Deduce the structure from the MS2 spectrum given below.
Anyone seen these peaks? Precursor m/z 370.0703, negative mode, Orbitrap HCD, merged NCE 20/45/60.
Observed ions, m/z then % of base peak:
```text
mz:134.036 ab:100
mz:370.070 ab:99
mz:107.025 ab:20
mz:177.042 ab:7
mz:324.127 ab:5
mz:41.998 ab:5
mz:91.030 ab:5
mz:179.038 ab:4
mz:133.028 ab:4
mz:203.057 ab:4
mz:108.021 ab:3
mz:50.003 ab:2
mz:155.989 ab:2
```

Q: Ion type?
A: [M-H]-
Q: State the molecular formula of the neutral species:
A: C17H14ClN5O3
Q: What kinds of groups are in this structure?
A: amide; lactam; benzene ring; pyridine; imidazole; aryl chloride
Q: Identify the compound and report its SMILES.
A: O=C(NC1CCN(c2cccc(Cl)c2)C1=O)c1ccc2[nH]c(=O)[nH]c2n1
